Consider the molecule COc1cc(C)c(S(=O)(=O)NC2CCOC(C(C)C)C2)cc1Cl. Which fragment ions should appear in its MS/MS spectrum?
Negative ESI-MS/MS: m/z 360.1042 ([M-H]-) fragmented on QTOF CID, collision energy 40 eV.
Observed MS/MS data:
110.0983 81 C7H12N-
140.0034 999
154.0192 318
155.0158 179 C7H7O2S-
155.9987 585
167.0268 186
194.0381 149
203.9658 665
209.0740 94
218.9787 216
234.0002 140 C8H9ClNO3S-
236.0846 63
258.0012 79
260.0168 149
273.9947 74 C10H9ClNO4S-
276.0110 74 C10H11ClNO4S-
281.1189 198 C15H21O3S-
300.0479 121 C13H15ClNO3S-
302.0272 146 C12H13ClNO4S-
360.1056 875 C16H23ClNO4S-
Ion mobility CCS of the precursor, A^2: 184.2
